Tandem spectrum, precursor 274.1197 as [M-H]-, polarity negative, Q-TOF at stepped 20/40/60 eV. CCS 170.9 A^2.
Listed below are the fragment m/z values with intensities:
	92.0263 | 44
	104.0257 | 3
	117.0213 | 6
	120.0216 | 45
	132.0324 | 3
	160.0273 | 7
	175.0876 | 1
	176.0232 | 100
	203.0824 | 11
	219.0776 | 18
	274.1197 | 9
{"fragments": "120.0216 C5H2N3O-, 117.0213 C7H3NO-, 92.0263 C4H2N3-", "formula": "C14H17N3O3", "rdbe": "8", "smiles": "O(c1ccc(C(=O)Nc2nonc2CC)cc1)C(C)C", "name": "N-(4-ethyl-1,2,5-oxadiazol-3-yl)-4-(propan-2-yloxy)benzamide"}
